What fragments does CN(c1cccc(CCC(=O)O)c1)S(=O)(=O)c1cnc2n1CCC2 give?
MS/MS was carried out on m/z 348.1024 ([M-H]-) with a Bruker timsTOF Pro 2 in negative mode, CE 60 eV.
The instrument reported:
mz: 132.081, 105.058, 107.060, 134.098, 106.054, 122.048, 106.051, 171.093
INTENSITY: 100, 92, 77, 29, 17, 16, 12, 12
Ion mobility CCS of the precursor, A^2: 196.5
